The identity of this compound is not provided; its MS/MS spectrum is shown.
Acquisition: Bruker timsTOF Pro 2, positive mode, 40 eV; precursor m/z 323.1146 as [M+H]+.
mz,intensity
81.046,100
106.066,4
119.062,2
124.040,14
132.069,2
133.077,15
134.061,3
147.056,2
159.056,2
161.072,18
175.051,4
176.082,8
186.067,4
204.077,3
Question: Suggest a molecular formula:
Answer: C17H14N4O3
Question: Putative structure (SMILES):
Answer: N#Cc1cccc(OCc2ccoc2C(=O)NCc2cc[nH]n2)c1
